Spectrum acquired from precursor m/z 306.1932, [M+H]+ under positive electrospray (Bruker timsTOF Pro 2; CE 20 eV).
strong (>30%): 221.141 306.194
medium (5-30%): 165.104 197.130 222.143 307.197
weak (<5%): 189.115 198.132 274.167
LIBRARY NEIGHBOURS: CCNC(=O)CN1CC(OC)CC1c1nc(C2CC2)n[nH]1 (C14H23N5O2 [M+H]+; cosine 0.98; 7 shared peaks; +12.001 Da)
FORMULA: C15H23N5O2
PRECURSOR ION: C15H24N5O2+
FRAGMENTS: 221.141 C11H17N4O+; 197.130 C10H17N2O2+; 165.104 C9H13N2O+
SMILES: COC1CC(c2nc(C3CC3)n[nH]2)N(CC(=O)N2CCC2)C1
